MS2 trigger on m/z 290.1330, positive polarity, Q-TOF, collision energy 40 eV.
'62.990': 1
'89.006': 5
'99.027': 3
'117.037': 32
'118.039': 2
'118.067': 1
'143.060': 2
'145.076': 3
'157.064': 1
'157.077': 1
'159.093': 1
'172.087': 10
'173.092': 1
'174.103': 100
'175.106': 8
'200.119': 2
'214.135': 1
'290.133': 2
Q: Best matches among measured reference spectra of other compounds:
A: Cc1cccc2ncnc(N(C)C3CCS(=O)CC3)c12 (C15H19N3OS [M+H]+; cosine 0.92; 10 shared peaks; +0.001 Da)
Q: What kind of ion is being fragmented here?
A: [M+H]+
Q: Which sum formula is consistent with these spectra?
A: C15H19N3OS
Q: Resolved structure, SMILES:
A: Cc1cccc2c(N(C)C3CCS(=O)CC3)ncnc12
Q: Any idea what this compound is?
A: 4-[methyl(8-methylquinazolin-4-yl)amino]-1lambda4-thian-1-one
